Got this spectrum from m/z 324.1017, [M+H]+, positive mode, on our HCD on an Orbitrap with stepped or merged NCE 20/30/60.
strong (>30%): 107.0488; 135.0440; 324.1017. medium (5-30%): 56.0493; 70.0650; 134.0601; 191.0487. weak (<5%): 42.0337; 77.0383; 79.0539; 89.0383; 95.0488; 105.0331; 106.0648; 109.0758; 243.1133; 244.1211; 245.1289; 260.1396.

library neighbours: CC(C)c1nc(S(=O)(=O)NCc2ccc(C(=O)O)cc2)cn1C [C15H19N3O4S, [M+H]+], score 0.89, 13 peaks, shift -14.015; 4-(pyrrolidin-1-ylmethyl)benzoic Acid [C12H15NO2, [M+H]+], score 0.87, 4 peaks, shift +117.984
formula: C14H17N3O4S
fragments: 135.0440 C8H7O2+; 134.0601 C8H8NO+; 107.0488 C7H7O+; 95.0488 C6H7O+; 79.0539 C6H7+
groups: carboxylic acid; sulfonamide; benzene ring; imidazole
smiles: CCn1cc(S(=O)(=O)NCc2ccc(C(=O)O)cc2)nc1C
name: 4-[(1-ethyl-2-methyl-1H-imidazole-4-sulfonamido)methyl]benzoic acid
